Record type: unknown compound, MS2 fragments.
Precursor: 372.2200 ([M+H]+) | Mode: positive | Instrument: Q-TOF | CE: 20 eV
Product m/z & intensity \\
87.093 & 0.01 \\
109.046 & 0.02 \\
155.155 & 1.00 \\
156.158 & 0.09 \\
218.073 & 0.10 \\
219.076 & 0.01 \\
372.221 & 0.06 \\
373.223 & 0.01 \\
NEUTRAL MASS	371.2121
PRECURSOR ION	C20H27FN5O+
FRAGMENTS	218.073 C11H9FN3O+; 155.155 C9H19N2+
FORMULA	C20H26FN5O
RDBE	10
GROUPS	tertiary amine, urea, benzene ring, piperazine, pyrazole, aryl fluoride
SMILES	O=C(Nc1ccnn1Cc1ccccc1F)N1CCN(C2CCCC2)CC1
